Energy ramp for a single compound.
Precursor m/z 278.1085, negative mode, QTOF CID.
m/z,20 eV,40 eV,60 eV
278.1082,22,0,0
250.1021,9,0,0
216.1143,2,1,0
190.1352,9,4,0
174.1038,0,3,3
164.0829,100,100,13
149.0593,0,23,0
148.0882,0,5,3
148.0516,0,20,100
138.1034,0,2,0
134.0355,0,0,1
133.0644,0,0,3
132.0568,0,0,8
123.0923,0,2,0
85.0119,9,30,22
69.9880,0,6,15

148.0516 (C7H6N3O-) becomes the base peak at high energy, while 164.0829 (C8H10N3O-) holds that role at low energy.
- What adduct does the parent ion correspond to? [M-H]-
- What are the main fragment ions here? 164.0829 C8H10N3O-; 149.0593 C7H7N3O-; 148.0516 C7H6N3O-
- Anyone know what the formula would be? C12H17N5OS
- Please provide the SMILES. C(C)c1nnsc1C(=O)Nc1cc(C(C)(C)C)n[nH]1
